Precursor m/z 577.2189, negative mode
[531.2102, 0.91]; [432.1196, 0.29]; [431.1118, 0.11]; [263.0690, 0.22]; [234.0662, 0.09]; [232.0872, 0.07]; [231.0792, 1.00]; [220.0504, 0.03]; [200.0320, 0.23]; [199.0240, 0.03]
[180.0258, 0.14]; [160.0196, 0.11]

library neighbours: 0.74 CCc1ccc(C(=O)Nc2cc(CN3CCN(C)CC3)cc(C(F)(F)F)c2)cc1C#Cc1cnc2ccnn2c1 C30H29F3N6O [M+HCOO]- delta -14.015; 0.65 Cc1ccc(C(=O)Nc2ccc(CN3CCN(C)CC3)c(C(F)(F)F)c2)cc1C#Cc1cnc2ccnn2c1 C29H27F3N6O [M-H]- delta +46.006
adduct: [M+HCOO]-
candidate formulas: C29H27F3N6O (+1.6 ppm), C25H32F4N2O6 (+2.0 ppm), C22H37Cl2F3N4O3 (+2.3 ppm), C26H31F3N6OS (-4.7 ppm); 201 CHNOPSFCl formulas within 5 ppm
formula: C29H27F3N6O
smiles: Cc1ccc(C(=O)Nc2ccc(CN3CCN(C)CC3)c(C(F)(F)F)c2)cc1C#Cc1cnc2[nH]ncc2c1
instrument: Orbitrap ID-X
collision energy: stepped or merged NCE 15/20/60
